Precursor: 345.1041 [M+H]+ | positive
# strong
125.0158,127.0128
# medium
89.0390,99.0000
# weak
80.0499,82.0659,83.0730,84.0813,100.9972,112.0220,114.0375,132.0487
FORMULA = C15H21ClN2O3S
PRECURSOR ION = C15H22ClN2O3S+
SMILES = CCNC(=O)C1CCCN(S(=O)(=O)Cc2ccccc2Cl)C1
NAME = 1-[(2-chlorophenyl)methanesulfonyl]-N-ethylpiperidine-3-carboxamide
INSTRUMENT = Bruker timsTOF Pro 2
COLLISION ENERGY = 60 eV
CCS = 173.0
